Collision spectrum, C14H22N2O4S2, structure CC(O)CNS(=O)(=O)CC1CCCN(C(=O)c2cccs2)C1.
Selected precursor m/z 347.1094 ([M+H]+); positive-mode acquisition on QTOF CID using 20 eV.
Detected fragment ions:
110.991; 74 (C5H3OS+) / 162.059; 18 (C6H12NO2S+) / 169.032; 4 / 186.059; 16 (C8H12NO2S+) / 208.080; 17 (C11H14NOS+) / 245.096; 13 (C10H17N2O3S+) / 272.041; 100 (C11H14NO3S2+) / 329.099; 4 (C14H21N2O3S2+) / 347.110; 99 (C14H23N2O4S2+)
